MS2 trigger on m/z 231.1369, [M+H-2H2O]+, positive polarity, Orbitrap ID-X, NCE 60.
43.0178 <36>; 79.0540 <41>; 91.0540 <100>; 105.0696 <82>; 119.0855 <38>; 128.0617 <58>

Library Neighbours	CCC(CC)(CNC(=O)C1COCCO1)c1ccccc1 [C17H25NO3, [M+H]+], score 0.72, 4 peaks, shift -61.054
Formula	C15H22O4
Fragments	128.0617 C10H8+, 119.0855 C9H11+, 105.0696 C8H9+, 91.0540 C7H7+, 79.0540 C6H7+
Class	Terpene lactones
Np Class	Terpenoids > Sesquiterpenoids
Smiles	CC1=C2CC3C(CCC3(C)O)C(C)(O)CC2OC1=O
Name	Zedoalactone c
